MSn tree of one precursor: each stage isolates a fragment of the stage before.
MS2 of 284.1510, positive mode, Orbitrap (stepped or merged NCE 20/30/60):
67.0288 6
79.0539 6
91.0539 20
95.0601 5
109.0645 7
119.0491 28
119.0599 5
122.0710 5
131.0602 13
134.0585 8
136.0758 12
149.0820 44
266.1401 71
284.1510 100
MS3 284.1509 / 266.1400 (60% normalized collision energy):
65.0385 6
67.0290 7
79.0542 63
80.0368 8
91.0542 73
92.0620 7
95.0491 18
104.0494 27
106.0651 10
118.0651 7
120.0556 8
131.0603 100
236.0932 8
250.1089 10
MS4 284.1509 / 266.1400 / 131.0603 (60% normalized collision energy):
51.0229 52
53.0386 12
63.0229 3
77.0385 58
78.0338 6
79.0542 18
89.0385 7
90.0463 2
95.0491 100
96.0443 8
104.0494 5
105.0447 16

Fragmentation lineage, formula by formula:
C15H18N5O+, minus H2O gives C15H16N5+
adduct: [M+H]+
formula: C15H17N5O
smiles: CCc1nn(C)c2n[nH]c(NC(=O)c3ccc(C)cc3)c12
